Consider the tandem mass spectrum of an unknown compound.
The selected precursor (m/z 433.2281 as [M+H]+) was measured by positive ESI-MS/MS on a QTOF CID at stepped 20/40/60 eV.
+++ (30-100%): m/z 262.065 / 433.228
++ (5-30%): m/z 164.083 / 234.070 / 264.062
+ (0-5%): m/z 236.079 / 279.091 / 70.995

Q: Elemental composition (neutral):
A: C22H32N4O3S
Q: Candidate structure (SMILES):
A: Cc1nc(-c2c(C)c(C)nn(C)c2=O)sc1C(=O)NCC1CCCOC1C(C)(C)C
